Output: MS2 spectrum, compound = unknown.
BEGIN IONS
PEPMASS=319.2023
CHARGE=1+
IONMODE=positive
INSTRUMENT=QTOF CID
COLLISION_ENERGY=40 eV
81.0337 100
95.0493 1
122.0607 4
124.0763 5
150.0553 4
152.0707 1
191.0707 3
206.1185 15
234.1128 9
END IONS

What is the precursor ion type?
[M+H]+
Molecule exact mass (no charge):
318.1943
Determine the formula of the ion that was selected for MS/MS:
C18H27N2O3+
Annotated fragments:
234.1128 C13H16NO3+; 206.1185 C12H16NO2+; 124.0763 C7H10NO+; 122.0607 C7H8NO+; 81.0337 C5H5O+
m/z 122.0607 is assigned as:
C7H8NO+
What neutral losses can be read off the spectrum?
C5H11N (piperidine) to 234.1128
Identify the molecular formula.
C18H26N2O3
Calc. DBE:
7
Key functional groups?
amide, tertiary amine, piperidine, morpholine, furan
Tentative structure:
O=C(c1ccc(CN2CCCCC2)o1)N1CCOC2CCCC21
What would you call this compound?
rac-1-({5-[(4aR,7aS)-octahydrocyclopenta[b][1,4]oxazine-4-carbonyl]furan-2-yl}methyl)piperidine
